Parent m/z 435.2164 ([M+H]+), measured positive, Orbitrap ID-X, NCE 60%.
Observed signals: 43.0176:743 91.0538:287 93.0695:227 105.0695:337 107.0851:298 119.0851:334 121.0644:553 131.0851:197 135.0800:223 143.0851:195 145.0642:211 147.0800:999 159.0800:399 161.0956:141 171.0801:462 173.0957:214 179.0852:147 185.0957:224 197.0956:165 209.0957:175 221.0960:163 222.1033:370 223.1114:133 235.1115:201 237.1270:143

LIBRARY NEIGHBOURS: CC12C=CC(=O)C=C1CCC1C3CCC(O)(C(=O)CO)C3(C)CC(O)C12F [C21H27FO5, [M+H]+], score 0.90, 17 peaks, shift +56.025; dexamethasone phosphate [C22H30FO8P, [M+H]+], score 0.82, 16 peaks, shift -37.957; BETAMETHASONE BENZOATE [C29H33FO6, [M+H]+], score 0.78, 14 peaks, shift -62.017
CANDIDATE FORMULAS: C20H30N6O3S (-2.0 ppm), C11H32FN10O3PS (-2.3 ppm), C20H27FN6O4 (+3.1 ppm), C24H31FO6 (-3.1 ppm); 73 CHNOPSFCl formulas within 5 ppm
FORMULA: C24H31FO6
CLASS: Lipids and lipid-like molecules > Steroids and steroid derivatives > Pregnane steroids
NAME: Dexamethasone acetate
SMILES: CC(=O)OCC(=O)C1(O)C(C)CC2C3CCC4=CC(=O)C=CC4(C)C3(F)C(O)CC21C
